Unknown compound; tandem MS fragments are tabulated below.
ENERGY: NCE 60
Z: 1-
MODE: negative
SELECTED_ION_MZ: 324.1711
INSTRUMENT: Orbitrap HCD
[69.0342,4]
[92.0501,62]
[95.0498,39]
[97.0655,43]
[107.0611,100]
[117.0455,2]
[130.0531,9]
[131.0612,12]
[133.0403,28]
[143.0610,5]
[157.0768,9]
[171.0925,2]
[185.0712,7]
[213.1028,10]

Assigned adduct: [M-H]-. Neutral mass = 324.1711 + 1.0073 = 325.1784 Da.
Formula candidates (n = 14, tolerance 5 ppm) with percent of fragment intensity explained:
C9H21F2N9O2 -0.8 ppm, 86%
C19H23N3O2 -2.0 ppm, 100%
C10H25FN7O2P -2.3 ppm, 86%
C12H20FN9O +2.7 ppm, 100%
Candidate C19H23N3O2 preferred (-2.0 ppm, RDBE 10); candidates such as C12H20FN9O achieve the same coverage only with more heteroatom kinds.
Proposed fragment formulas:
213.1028 C13H13N2O-, loss of C6H9NO
157.0768 C10H9N2-, loss of C9H13NO2
133.0403 C7H5N2O-, loss of C12H17NO
131.0612 C8H7N2-, loss of C11H15NO2
130.0531 C8H6N2-, loss of C11H16NO2
107.0611 C6H7N2-, loss of C13H15NO2
97.0655 C6H9O-, loss of C13H13N3O
95.0498 C6H7O-, loss of C13H15N3O
92.0501 C6H6N-, loss of C13H16N2O2
Candidate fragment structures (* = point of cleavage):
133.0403 *C(=O)Nc1ccccc1N
107.0611 *Nc1ccccc1N
The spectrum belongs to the C19H23N3O2 compound Nc1ccccc1NC(=O)CCCCCC(=O)Nc1ccccc1.
